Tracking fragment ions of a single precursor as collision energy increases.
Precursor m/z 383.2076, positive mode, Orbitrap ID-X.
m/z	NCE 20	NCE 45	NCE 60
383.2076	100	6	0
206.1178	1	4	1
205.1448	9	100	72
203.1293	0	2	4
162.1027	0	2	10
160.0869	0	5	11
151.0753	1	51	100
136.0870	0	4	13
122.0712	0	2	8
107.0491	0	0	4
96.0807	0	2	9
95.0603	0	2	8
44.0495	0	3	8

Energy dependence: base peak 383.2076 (C21H27N4O3+) at low CE -> 151.0753 (C9H11O2+) at high CE.
Precursor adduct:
[M+H]+
Neutral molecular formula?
C21H26N4O3
Propose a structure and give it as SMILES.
COc1ccc(CC(=O)N2CC3CN(c4nccc(C)n4)CC3C2)cc1OC
